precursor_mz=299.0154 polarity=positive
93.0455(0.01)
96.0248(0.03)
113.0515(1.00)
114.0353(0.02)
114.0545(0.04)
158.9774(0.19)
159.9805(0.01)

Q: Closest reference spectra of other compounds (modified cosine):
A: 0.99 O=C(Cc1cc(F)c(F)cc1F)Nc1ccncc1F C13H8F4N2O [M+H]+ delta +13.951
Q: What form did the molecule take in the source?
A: [M+H]+
Q: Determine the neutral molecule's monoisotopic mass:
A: 298.0076
Q: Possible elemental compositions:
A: C13H9Cl2FN2O (+1.8 ppm), C11H14Cl2FO2P (-3.8 ppm), C12H11O5PS (+5.5 ppm); 77 CHNOPSFCl formulas within 10 ppm
Q: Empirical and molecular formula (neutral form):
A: C13H9Cl2FN2O
Q: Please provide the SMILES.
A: O=C(Cc1ccc(Cl)c(Cl)c1)Nc1ccncc1F
Q: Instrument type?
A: Bruker timsTOF Pro 2
Q: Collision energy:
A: 40 eV
Q: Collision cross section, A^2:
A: 167.6
